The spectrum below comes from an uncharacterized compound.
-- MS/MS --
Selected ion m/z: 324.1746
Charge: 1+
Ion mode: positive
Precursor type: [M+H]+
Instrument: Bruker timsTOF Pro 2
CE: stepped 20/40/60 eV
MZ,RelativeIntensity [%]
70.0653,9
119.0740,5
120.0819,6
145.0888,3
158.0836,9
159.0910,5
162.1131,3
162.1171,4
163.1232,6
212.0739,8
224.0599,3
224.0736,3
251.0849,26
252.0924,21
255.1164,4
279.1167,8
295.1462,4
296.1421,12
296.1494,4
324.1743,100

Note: [M+H]+ assumed; M = 324.1746 - 1.0073 = 323.1673 Da.
Formula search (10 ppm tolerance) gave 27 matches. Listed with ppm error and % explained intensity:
C14H19F2N7 +1.0 ppm, 92%
C16H25N3O2S +1.8 ppm, 97%
C18H26ClNO2 +6.6 ppm, 84%
C9H22FN9OS +6.6 ppm, 95%
Rather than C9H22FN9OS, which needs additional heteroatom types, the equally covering C16H25N3O2S is selected (+1.8 ppm, RDBE 6).
Candidate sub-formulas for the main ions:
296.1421 C14H22N3O2S+, loss of ethylene (C2H4)
252.0924 C12H16N2O2S+, loss of C4H10N
251.0849 C12H15N2O2S+, loss of C4H11N
158.0836 C10H10N2+, loss of C6H16NO2S
70.0653 C4H8N+, loss of C12H18N2O2S; pyrrolinium (proline/pyrrolidine immonium)
Confirmed: CCS(=O)(=O)c1ccc(N2CCN(C3CCNC3)CC2)cc1 (C16H25N3O2S).
